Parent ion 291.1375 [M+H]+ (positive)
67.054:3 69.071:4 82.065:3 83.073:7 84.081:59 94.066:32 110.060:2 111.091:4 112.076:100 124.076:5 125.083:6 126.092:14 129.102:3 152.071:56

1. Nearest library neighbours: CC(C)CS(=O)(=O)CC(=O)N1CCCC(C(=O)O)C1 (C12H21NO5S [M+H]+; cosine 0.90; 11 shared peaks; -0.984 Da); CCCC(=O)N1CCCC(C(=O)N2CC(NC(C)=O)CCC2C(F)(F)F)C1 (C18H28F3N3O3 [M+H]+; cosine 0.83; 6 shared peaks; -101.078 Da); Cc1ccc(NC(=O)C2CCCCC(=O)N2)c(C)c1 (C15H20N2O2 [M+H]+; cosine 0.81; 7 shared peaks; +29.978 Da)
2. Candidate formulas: C12H22N2O4S (+0.7 ppm), C11H20FN4O2P (-2.0 ppm), C13H23O5P (+6.6 ppm); 29 CHNOPSFCl formulas within 10 ppm
3. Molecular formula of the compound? C12H22N2O4S
4. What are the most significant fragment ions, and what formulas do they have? 152.071 C8H10NO2+; 112.076 C6H10NO+; 84.081 C5H10N+
5. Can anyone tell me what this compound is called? 1-[2-(2-methylpropanesulfonyl)acetyl]piperidine-3-carboxamide
6. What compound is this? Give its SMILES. CC(C)CS(=O)(=O)CC(=O)N1CCCC(C(N)=O)C1
7. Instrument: Bruker timsTOF Pro 2
8. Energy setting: 40 eV
9. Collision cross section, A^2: 163.4
